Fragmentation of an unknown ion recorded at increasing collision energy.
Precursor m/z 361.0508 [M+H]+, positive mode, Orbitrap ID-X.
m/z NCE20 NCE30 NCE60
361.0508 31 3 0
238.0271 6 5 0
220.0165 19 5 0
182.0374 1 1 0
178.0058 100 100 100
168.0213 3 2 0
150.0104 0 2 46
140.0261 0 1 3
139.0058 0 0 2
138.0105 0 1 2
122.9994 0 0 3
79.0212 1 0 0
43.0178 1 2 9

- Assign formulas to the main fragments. 220.0165 C11H7ClNO2+, 178.0058 C9H5ClNO+, 150.0104 C8H5ClN+
- Molecular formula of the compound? C18H14Cl2N2O2
- Predicted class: Anilides
- Structure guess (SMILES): Cc1onc(-c2ccccc2Cl)c1C(=O)N(C)c1ccc(Cl)cc1
- Name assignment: TGR5 Receptor Agonist
